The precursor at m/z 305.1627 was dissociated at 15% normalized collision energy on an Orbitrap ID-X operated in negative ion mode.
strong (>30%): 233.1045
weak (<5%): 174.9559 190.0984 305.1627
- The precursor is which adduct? [M-H]-
- Which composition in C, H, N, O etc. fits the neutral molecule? C15H22N4O3
- Assign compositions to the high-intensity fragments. 233.1045 C11H13N4O2-; 190.0984 C10H12N3O-
- SMILES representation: Cc1cc(=O)[nH]c(N2CCCC(NC(=O)OCC3CC3)C2)n1
